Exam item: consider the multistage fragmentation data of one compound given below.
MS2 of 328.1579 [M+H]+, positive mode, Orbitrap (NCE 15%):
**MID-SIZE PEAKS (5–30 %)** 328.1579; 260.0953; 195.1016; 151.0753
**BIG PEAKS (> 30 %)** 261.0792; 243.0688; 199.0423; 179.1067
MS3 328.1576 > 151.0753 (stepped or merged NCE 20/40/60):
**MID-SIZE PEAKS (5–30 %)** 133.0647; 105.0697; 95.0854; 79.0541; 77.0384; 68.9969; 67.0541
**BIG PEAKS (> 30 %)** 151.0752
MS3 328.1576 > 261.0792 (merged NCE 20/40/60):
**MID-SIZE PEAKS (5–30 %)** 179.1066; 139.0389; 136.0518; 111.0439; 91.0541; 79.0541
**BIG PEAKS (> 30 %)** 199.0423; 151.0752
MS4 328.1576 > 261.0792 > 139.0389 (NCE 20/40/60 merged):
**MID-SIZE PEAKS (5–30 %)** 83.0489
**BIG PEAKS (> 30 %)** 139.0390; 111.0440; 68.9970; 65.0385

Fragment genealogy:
C16H26NO4S+ -(C7H15NO2S)-> C9H11O2+
Question: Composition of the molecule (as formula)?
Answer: C16H25NO4S
Question: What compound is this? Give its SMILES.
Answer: CCOc1cc(S(=O)(=O)NC2CCCC2)c(OCC)cc1C
